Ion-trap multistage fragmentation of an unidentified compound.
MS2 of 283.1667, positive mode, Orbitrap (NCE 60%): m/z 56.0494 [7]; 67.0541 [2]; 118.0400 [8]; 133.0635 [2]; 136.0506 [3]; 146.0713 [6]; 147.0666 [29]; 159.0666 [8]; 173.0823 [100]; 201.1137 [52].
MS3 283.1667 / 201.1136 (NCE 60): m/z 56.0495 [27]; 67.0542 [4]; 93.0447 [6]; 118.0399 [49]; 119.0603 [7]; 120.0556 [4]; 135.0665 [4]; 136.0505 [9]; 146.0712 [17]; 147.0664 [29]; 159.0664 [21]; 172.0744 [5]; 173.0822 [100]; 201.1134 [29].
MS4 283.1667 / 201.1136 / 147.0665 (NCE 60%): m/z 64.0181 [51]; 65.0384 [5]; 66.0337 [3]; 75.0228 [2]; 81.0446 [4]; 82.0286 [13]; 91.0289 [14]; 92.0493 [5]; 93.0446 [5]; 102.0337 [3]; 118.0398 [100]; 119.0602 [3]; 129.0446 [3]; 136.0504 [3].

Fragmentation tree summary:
C15H19N6+, minus C4H6N2 gives C11H13N4+, minus C4H6 gives C7H7N4+
Q: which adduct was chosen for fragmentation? [M+H]+
Which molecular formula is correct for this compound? C15H18N6
Structural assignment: Cc1cnn(C2CCCN(c3ncnc4[nH]ccc34)C2)c1
